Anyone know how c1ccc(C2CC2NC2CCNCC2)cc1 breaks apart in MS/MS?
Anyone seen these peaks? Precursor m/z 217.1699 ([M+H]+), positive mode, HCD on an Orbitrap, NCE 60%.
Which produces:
91.054(100) C7H7+
56.049(67) C3H6N+
55.054(48) C4H7+
84.081(24) C5H10N+
58.065(17) C3H8N+
42.034(8) C2H4N+
117.070(6) C9H9+
82.065(4) C5H8N+
115.054(4) C9H7+
44.049(4) C2H6N+
67.054(3) C5H7+
70.065(2) C4H8N+
